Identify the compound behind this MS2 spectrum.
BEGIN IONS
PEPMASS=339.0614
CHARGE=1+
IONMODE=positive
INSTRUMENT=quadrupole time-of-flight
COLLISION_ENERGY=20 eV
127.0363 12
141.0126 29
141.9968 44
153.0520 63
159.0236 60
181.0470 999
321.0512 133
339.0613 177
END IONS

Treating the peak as [M+H]+ leaves a neutral of 339.0614 - 1.0073 = 338.0541 Da.
formula_candidates=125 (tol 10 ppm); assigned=C15H12F2N2O3S; error=+1.3 ppm; rdbe=10
Explaining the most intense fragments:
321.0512 C15H11F2N2O2S+, loss of water (H2O)
181.0470 C10H7F2O+, loss of C5H6N2O2S
153.0520 C9H7F2+, loss of C6H6N2O3S
Parts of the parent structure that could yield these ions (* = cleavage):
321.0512 *C(=O)c1csc(CNC(=O)C2CC2c2c(F)cccc2F)n1
181.0470 *C(=O)C1CC1c1c(F)cccc1F
153.0520 *C1CC1c1c(F)cccc1F
Compound: 2-({[2-(2,6-difluorophenyl)cyclopropyl]formamido}methyl)-1,3-thiazole-4-carboxylic acid. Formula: C15H12F2N2O3S. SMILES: O=C(O)c1csc(CNC(=O)C2CC2c2c(F)cccc2F)n1.
Spatial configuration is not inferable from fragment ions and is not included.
